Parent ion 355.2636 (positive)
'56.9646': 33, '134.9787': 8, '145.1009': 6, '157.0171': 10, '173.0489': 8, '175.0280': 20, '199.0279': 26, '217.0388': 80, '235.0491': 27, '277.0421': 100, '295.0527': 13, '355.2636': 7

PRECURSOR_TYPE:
[M+H-2H2O]+
Determine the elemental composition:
C24H38O4
Main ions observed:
145.1009 C11H13+
Unsaturation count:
6
What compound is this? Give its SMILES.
CC(CCC(=O)O)C1CCC2C3CCC4CC(O)CCC4(C)C3CC(=O)C12C
Compound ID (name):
12-Ketolithocholic acid
MS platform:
Orbitrap ID-X
CE:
merged NCE 15/20/60
